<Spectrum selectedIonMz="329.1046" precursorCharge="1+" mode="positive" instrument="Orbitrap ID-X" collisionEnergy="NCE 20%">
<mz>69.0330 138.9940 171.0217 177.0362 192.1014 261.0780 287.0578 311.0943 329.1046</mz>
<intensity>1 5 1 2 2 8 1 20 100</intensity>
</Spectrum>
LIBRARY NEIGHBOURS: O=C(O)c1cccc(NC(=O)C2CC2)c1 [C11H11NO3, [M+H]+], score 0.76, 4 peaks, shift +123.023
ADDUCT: [M+H]+
FORMULA: C18H17ClN2O2
SMILES: Cc1c(NC(=O)c2cccc(Cl)c2)cccc1NC(=O)C1CC1
